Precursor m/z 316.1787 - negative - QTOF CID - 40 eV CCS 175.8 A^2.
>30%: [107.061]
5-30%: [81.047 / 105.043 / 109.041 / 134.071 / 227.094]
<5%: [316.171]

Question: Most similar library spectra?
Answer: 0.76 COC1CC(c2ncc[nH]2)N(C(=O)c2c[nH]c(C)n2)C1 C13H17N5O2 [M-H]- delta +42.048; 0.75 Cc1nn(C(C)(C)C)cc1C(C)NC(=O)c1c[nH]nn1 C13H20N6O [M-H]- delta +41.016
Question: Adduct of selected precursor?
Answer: [M-H]-
Question: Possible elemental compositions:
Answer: C8H25ClFN9O (+1.6 ppm), C16H23N5O2 (+2.5 ppm), C10H25F2N5O4 (-4.7 ppm); 15 CHNOPSFCl formulas within 10 ppm
Question: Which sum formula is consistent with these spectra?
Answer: C16H23N5O2
Question: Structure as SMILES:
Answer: C(NC(=O)c1ccc[nH]1)C1OCCN(CC)C1c1cnn(C)c1
